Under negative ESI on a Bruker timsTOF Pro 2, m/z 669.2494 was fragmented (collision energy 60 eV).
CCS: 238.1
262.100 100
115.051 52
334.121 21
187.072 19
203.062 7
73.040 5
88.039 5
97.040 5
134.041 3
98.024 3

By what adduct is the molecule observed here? [2M-H]-. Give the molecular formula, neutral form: C16H18FN3O4. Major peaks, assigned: 334.121 C16H17FN3O4-, 262.100 C13H13FN3O2-, 115.051 C4H7N2O2-. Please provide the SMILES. N(CCC(=O)O)C(=O)C(Cc1c[nH]c2cc(F)ccc12)NC(C)=O.
